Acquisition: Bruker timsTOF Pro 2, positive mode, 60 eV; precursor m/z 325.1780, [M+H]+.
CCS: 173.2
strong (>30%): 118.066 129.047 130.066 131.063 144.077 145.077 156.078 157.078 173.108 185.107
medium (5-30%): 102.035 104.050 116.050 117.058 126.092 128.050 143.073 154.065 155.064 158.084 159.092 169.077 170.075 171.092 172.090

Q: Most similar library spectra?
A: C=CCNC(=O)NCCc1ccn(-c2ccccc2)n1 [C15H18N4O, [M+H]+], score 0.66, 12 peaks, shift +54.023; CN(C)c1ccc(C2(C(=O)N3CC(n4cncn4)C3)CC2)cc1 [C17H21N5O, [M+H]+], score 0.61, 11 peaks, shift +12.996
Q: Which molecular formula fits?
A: C17H20N6O
Q: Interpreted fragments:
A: 145.077 C9H9N2+, 130.066 C9H8N+, 129.047 C8H5N2+
Q: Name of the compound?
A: 2-{4-[2-(1H-1,2,4-triazol-1-yl)propanoyl]-1,4-diazepan-1-yl}benzonitrile
Q: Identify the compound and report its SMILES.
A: CC(C(=O)N1CCCN(c2ccccc2C#N)CC1)n1cncn1
